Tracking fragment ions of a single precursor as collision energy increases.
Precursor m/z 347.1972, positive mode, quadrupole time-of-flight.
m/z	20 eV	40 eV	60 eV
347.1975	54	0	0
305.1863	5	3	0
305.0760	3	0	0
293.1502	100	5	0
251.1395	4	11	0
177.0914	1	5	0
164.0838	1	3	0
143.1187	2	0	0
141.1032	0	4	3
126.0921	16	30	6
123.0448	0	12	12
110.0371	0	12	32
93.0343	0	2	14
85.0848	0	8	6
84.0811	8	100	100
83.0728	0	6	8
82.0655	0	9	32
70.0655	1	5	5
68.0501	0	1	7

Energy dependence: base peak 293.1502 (C15H21N2O4+) at low CE -> 84.0811 (C5H10N+) at high CE.
Adduct: [M+H]+
Fragments: 293.1502 C15H21N2O4+, 251.1395 C13H19N2O3+, 126.0921 C7H12NO+, 123.0448 C7H7O2+, 110.0371 C6H6O2+, 93.0343 C6H5O+, 84.0811 C5H10N+, 82.0655 C5H8N+
Formula: C19H26N2O4
Smiles: CC(=O)N1CCC(NC(=O)COc2ccc(OCC3CC3)cc2)CC1
